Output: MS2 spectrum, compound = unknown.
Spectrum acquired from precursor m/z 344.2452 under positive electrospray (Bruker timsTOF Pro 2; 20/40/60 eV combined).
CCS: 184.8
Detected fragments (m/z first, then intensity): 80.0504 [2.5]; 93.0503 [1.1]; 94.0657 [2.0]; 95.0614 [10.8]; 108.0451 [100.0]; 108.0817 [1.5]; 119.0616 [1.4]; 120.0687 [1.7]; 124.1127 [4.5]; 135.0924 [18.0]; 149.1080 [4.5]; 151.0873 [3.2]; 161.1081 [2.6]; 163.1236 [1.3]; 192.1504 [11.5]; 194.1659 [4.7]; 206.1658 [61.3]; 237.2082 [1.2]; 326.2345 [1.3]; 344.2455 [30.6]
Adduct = [M+H]+
Neutral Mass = 343.2372
Precursor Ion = C19H30N5O+
Fragments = 206.1658 C12H20N3+, 135.0924 C8H11N2+, 108.0451 C6H6NO+
Formula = C19H29N5O
Rdbe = 8
Groups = amide; tertiary amine; piperidine; pyrazole
Smiles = CCN1CCCC(CN(C)C(=O)c2cc[nH]c2C)C1c1cnn(C)c1
